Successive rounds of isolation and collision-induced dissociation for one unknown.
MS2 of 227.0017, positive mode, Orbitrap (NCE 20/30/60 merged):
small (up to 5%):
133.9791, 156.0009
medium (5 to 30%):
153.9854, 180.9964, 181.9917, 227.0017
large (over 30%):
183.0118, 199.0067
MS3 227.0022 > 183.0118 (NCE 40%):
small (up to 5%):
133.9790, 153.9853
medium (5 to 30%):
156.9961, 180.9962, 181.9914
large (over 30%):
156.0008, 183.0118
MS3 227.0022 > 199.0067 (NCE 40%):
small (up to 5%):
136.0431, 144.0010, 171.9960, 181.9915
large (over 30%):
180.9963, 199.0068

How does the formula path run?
C9H5ClFN2O2+ -(CO2)-> C8H5ClFN2+
C9H5ClFN2O2+ -(CO)-> C8H5ClFN2O+
- What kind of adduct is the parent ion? [M+H]+
- Determine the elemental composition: C9H4ClFN2O2
- Proposed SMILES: O=C(O)c1ncc2cc(Cl)c(F)cc2n1
